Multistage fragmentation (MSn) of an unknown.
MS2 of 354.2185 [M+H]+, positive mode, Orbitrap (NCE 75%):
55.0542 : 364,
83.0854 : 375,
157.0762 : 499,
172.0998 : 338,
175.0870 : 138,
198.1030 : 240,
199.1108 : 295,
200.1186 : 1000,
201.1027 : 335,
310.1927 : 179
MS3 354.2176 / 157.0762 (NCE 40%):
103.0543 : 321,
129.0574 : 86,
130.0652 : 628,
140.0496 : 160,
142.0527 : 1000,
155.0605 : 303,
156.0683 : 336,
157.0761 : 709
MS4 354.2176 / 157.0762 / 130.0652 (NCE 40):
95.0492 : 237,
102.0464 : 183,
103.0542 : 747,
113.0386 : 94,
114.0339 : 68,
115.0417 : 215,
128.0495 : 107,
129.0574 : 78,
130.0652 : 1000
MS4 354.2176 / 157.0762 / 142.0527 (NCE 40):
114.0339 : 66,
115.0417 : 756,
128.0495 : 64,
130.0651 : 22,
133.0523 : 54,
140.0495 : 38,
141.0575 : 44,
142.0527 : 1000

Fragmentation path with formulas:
C21H28N3O2+, minus C11H19NO2 gives C10H9N2+, minus CHN gives C9H8N+
C21H28N3O2+, minus C11H19NO2 gives C10H9N2+, minus CH3 gives C9H6N2+
Which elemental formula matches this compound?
C21H27N3O2
Translate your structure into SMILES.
C1CCCC(C(=O)Nc2ccc3nc(N4CCOCC4)cc(C)c3c2)C1
